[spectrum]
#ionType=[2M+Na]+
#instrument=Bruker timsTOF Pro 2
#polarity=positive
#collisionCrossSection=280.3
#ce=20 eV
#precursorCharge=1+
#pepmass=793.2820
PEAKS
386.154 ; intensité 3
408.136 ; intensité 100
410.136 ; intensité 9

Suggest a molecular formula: C20H23N3O3S. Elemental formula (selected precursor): C40H46N6NaO6S2+.
